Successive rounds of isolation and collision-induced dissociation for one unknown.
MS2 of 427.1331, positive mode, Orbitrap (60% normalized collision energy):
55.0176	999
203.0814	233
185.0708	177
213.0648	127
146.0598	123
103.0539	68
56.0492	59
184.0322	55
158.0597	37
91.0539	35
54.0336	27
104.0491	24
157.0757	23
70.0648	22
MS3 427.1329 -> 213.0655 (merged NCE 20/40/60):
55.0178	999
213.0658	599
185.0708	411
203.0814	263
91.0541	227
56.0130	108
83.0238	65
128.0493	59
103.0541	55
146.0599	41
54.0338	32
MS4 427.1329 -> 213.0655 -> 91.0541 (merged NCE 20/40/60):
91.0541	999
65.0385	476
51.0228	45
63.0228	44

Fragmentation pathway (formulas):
C22H21ClFN4O2+ -(C10H12ClFN2)-> C12H9N2O2+
Which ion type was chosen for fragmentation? [M+H]+
Which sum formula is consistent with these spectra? C22H20ClFN4O2
Deduced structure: O=C(Cn1cnc(-c2ccccc2)cc1=O)N1CCN(c2ccc(F)c(Cl)c2)CC1
